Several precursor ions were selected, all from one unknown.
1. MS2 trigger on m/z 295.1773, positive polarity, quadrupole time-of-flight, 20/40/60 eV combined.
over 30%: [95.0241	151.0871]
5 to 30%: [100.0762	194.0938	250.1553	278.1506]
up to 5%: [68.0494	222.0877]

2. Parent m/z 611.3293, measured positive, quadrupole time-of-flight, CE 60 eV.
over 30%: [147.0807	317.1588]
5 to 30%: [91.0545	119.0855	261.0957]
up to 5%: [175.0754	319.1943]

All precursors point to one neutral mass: 294.1700 from 295.1773 as [M+H]+, 294.1700 from 611.3293 as [2M+Na]+.
Empirical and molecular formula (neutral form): C14H22N4O3. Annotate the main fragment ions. from the [M+H]+ precursor, 278.1506 C14H20N3O3+; 250.1553 C13H20N3O2+; 151.0871 C8H11N2O+; 100.0762 C5H10NO+; 95.0241 C4H3N2O+. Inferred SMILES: COC1CC(C(N)=O)N(C(=O)c2cnn(C(C)(C)C)c2)C1. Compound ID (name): (2S,4S)-1-(1-tert-butyl-1H-pyrazole-4-carbonyl)-4-methoxypyrrolidine-2-carboxamide.
